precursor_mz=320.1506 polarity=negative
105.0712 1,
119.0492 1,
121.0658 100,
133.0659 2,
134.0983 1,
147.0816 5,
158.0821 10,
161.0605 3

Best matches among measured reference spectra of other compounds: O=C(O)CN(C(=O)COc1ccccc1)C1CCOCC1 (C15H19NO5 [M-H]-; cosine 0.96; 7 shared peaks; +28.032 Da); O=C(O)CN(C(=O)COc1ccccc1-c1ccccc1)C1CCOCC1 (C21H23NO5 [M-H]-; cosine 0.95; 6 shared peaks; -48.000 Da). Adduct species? [M-H]-. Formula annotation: C17H23NO5. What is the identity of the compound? 2-[2-(2,4-dimethylphenoxy)-N-(oxan-4-yl)acetamido]acetic acid. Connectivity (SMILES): c1(C)cc(C)ccc1OCC(=O)N(CC(=O)O)C1CCOCC1. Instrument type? Bruker timsTOF Pro 2. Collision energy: 40 eV. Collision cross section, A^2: 184.6.
